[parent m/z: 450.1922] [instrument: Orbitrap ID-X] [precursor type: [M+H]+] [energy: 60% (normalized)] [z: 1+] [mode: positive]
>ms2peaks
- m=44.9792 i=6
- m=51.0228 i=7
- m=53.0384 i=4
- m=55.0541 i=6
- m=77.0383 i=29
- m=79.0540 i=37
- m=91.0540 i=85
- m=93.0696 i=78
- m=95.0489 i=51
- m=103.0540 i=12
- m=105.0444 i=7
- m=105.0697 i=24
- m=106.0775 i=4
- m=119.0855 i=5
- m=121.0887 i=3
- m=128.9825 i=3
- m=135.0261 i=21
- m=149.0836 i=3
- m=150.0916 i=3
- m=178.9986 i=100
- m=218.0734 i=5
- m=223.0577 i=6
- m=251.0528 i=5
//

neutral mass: 449.1847
formula: C27H31NOS2
diagnostic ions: 91.0540 = benzyl/tropylium, 77.0383 = phenyl
class: Bi- and oligothiophenes
smiles: CCN(CC=CC#CC(C)(C)C)Cc1cccc(OCc2cc(-c3ccsc3)cs2)c1
